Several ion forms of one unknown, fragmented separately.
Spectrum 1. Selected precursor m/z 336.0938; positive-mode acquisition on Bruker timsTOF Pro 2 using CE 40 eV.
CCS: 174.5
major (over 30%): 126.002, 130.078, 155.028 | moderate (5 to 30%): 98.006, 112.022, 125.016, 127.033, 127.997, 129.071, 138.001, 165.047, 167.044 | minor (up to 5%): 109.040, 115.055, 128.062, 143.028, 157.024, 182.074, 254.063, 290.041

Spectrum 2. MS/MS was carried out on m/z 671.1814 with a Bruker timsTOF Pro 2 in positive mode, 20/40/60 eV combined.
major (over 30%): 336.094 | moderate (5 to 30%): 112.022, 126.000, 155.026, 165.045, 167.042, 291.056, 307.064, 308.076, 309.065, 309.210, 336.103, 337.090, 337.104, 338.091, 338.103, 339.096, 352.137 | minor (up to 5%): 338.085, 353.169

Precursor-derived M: 335.0865 from 336.0938 as [M+H]+, 335.0871 from 671.1814 as [2M+H]+.
Which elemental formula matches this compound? C16H18ClN3OS
Formula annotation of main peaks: from the [2M+H]+ precursor, 336.094 C16H19ClN3OS+; 126.000 C5H4NOS+; 112.022 C5H6NS+
Structure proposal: NCCc1nc(C(=O)N2CCCC2c2ccccc2Cl)cs1
